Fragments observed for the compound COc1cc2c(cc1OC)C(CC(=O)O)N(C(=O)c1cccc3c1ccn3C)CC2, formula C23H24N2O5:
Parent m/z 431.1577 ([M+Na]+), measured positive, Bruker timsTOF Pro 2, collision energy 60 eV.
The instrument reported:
m/z 192.1009 6.5 / 176.0730 7.6 / 176.0685 5.0 / 158.0606 100.0 / 148.0730 5.5 / 147.0681 3.1 / 130.0660 86.3 / 115.0514 2.4 / 103.0547 7.0 / 77.0392 2.7
